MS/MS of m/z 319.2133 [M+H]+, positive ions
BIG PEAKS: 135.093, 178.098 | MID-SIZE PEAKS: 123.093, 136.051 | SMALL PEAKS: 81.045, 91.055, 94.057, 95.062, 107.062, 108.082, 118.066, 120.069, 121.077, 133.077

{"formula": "C17H26N4O2", "precursor_ion": "C17H27N4O2+", "groups": "urea; pyrrolidine; imidazole", "smiles": "C1CCc2ncc(CNC(=O)N3CCC4(CCOCC4)C3)n2C1", "instrument": "Bruker timsTOF Pro 2", "collision_energy": "60 eV", "ccs": "184.7"}
